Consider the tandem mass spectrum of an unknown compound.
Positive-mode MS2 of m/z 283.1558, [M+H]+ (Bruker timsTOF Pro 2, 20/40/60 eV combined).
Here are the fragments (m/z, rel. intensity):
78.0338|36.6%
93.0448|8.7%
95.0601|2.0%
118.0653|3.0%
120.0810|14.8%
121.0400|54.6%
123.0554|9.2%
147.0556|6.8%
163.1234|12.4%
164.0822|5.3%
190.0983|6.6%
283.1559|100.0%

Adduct [M+H]+ -> M = 283.1558 - 1.0073 = 282.1485 Da
How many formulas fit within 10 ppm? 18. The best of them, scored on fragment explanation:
C16H18N4O +1.6 ppm, 99%
C13H19FN4O2 -2.4 ppm, 99%
C14H23N2O2P -4.2 ppm, 91%
Tied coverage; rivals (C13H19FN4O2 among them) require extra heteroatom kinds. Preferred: C16H18N4O, +1.6 ppm, RDBE 10.
Product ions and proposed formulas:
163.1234 C10H15N2+, loss of C6H4N2O
123.0554 C6H7N2O+, loss of C10H12N2
121.0400 C6H5N2O+, loss of C10H14N2
120.0810 C8H10N+, loss of C8H9N3O
78.0338 C5H4N+, loss of C11H15N3O
Fragment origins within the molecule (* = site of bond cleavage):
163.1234 *N1CCN(c2ccccc2)CC1
123.0554 *C(=O)c1cnccc1N
121.0400 *C(=O)c1cnccc1N
78.0338 *c1ccncc1*
We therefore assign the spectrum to Nc1ccncc1C(=O)N1CCN(c2ccccc2)CC1, a compound of formula C16H18N4O.
